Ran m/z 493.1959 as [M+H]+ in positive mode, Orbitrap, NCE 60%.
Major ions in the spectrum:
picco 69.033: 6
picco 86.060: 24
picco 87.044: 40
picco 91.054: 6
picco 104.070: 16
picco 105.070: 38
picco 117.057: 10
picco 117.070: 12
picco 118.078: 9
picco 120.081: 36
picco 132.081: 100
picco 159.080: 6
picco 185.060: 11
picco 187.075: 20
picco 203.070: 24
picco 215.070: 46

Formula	C27H28N2O7
Smiles	O=C(O)CCCNC(=O)C(Cc1ccccc1)NC(=O)COc1ccc2c3c(c(=O)oc2c1)CCC3
